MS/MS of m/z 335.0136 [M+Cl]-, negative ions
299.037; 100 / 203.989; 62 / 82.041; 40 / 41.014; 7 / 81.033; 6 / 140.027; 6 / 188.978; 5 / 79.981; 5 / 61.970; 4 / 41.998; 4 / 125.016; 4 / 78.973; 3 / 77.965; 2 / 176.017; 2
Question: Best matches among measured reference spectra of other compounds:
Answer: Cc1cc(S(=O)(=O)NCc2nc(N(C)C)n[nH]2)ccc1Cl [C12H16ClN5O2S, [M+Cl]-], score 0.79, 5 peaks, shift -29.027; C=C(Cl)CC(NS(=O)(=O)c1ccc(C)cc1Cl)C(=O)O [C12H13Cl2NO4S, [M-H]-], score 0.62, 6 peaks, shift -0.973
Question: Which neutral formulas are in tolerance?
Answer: C11H13ClN4O2S (-1.9 ppm), C12H5F5N4 (+2.5 ppm), C5H13F4N4O2PS (+3.0 ppm); 35 CHNOPSFCl formulas within 5 ppm
Question: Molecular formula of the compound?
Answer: C11H13ClN4O2S
Question: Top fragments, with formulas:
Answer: 299.037 C11H12ClN4O2S-, 203.989 C7H7ClNO2S-, 188.978 C7H6ClO2S-, 82.041 C3H4N3-, 81.033 C3H3N3-
Question: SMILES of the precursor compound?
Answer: Cc1ccc(Cl)cc1S(=O)(=O)NCCc1ncn[nH]1
Question: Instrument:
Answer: Orbitrap ID-X, MSn scans merged into one pseudo-MS2
Question: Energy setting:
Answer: stepped or merged NCE 15/20/40/60
